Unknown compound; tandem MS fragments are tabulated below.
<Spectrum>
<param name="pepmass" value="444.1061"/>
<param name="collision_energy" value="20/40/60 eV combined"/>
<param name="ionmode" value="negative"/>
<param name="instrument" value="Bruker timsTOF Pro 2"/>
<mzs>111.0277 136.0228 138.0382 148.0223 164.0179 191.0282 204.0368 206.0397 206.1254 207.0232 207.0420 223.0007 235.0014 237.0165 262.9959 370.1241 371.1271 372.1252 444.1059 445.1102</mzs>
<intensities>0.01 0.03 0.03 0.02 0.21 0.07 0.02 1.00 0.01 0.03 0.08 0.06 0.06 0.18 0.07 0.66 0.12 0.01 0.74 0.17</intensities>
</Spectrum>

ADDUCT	[M-H]-
NEUTRAL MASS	445.1130
FORMULA	C21H23N3O4S2
RDBE	12
SMILES	C1CCc2sc3nc(SCC(=O)NCCc4ccc(OC)c(OC)c4)[nH]c(=O)c3c21
